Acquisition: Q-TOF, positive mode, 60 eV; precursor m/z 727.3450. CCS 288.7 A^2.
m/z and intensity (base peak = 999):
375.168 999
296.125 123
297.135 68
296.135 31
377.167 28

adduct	[2M+Na]+
formula	C21H24N2O3
rdbe	11
